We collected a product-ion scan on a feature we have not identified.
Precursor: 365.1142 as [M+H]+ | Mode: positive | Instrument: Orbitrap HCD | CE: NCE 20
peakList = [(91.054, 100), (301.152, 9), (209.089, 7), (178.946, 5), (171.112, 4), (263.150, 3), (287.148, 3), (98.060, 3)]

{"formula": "C15H19F3N2O3S", "smiles": "FC(F)(F)CCC(=O)N1CCN(S(=O)(=O)Cc2ccccc2)CC1"}
